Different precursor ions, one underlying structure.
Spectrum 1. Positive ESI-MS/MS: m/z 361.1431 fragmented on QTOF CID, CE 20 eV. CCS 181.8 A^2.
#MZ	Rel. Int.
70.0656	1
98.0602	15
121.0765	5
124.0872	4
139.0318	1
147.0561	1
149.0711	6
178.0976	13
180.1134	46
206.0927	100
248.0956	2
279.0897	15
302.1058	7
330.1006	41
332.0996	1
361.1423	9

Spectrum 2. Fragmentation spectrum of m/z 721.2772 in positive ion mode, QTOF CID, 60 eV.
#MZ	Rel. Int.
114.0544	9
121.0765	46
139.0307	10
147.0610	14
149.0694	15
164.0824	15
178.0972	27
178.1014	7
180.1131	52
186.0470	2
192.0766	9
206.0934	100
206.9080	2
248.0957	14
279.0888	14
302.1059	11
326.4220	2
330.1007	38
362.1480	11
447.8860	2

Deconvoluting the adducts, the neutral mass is 360.1358 from 361.1431 as [M+H]+; 360.1350 from 721.2772 as [2M+H]+.
Question: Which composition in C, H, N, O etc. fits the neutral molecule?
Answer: C18H21ClN4O2
Question: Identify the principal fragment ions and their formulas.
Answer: from the [M+H]+ precursor, 330.1006 C17H17ClN3O2+; 279.0897 C14H16ClN2O2+; 206.0927 C10H12N3O2+; 180.1134 C9H14N3O+; 98.0602 C5H8NO+
Question: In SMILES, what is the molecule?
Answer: CN1C(=O)CC(C(=O)NCCc2cccc(Cl)c2)C1c1cnn(C)c1
